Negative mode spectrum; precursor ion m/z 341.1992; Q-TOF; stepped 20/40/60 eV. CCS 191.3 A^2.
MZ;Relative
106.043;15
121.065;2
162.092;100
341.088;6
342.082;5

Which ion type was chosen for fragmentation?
[M-H]-
Which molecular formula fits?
C19H26N4O2
Molecular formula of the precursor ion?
C19H25N4O2-
Present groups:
urea; benzene ring; pyrazole
2D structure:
CCCCn1ncc(NC(=O)N2Cc3ccccc3OCC2C)c1C
Common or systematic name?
N-(1-butyl-5-methyl-1H-pyrazol-4-yl)-3-methyl-2,3,4,5-tetrahydro-1,4-benzoxazepine-4-carboxamide
